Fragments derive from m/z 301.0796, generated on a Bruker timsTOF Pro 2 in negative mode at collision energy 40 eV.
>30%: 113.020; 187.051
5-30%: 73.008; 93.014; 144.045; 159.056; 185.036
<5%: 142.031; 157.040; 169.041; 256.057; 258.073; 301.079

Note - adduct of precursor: [M-H]-
Which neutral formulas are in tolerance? C16H12F2N2O2 (+0.6 ppm), C8H19N2O8P (-3.4 ppm), C19H11FN2O (+4.4 ppm), C14H11F5N2 (+8.7 ppm); 55 CHNOPSFCl formulas within 10 ppm
What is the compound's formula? C16H12F2N2O2
Tentative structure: O=C1CCc2ccc(NC(=O)c3ccc(F)c(F)c3)cc2N1
